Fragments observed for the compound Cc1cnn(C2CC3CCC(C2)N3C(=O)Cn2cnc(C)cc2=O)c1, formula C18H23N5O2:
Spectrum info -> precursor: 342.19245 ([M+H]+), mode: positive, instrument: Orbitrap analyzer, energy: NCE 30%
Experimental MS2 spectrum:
151.05009	100	C7H7N2O2+
192.14955	92	C11H18N3+
110.09634	12	C7H12N+
342.19235	10	C18H24N5O2+
141.06583	5
